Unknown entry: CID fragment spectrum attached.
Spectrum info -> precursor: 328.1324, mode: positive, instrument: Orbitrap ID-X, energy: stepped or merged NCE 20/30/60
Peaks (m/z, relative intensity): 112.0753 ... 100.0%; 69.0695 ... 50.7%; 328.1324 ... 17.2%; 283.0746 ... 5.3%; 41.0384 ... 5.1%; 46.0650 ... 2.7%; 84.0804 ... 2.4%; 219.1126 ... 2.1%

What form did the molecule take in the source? [M+H]+
So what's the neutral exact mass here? 327.1253
Formula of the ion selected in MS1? C14H22N3O4S+
Base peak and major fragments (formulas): 283.0746 C12H15N2O4S+; 112.0753 C6H10NO+; 69.0695 C5H9+
Fragment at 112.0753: C6H10NO+
Loss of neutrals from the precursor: C2H7N (dimethylamine or ethylamine) to 283.0746
Which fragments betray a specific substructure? 84.0804 = tetrahydropyridinium (piperidine type)
Based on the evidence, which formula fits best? C14H21N3O4S
What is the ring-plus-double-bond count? 6
Which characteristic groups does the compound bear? aniline nitrogen; sulfonamide; carbamate; benzene ring; piperidine
Output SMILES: CN(C)S(=O)(=O)Nc1cccc(OC(=O)N2CCCCC2)c1
